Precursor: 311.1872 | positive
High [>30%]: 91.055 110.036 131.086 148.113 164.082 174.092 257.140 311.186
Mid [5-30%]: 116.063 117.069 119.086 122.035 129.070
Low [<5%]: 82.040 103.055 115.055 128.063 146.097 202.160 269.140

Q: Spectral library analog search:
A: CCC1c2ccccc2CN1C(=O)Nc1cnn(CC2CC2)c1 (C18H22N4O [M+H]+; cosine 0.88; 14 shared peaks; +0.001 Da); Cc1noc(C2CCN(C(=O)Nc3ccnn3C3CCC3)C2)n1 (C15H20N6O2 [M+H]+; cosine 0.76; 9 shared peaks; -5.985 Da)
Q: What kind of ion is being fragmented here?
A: [M+H]+
Q: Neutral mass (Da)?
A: 310.1794
Q: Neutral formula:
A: C18H22N4O
Q: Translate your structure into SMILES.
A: O=C(Nc1cnn(CC2CC2)c1)N1CCc2ccccc2CC1
Q: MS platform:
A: Bruker timsTOF Pro 2
Q: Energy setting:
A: 20/40/60 eV combined
Q: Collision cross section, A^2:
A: 181.5
